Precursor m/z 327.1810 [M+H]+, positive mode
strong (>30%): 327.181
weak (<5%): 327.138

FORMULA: C18H22N4O2
GROUPS: amide; alcohol; pyridine
SMILES: NC(=O)c1cnc2[nH]ccc2c1NC1C2CC3CC1CC(O)(C3)C2
NAME: Peficitinib
INSTRUMENT: Orbitrap ID-X
COLLISION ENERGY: NCE 20
